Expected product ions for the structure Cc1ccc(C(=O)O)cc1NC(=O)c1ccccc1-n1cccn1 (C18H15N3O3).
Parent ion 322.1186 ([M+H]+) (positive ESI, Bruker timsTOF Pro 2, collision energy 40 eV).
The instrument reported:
strong (>30%): 171.0555
medium (5-30%): 116.0493 130.0293 144.0444
weak (<5%): 143.0601 145.0413
CCS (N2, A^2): 241.1
